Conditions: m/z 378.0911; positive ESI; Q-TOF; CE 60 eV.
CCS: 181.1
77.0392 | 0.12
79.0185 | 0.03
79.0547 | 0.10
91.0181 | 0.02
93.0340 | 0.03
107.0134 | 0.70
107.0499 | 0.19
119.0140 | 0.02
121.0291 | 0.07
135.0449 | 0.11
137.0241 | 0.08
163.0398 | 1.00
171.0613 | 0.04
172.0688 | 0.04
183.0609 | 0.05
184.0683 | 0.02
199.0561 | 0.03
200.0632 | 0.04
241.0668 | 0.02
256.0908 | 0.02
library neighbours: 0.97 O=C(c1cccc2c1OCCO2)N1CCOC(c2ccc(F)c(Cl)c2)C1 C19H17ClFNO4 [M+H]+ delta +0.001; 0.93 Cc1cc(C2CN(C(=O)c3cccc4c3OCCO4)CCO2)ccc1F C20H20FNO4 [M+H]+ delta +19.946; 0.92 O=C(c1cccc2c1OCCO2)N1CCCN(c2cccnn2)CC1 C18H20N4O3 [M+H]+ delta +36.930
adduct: [M+H]+
candidate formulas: C19H17ClFNO4 (+2.1 ppm), C16H14F2N5O2P (-4.0 ppm), C9H16Cl2F3N9 (-5.2 ppm); 141 CHNOPSFCl formulas within 10 ppm
formula: C19H17ClFNO4
fragments: 200.0632 C10H12ClFN+, 79.0547 C6H7+
groups: amide; benzene ring; morpholine; aryl fluoride; aryl chloride
smiles: O=C(c1cccc2c1OCCO2)N1CCOC(c2ccc(F)cc2Cl)C1
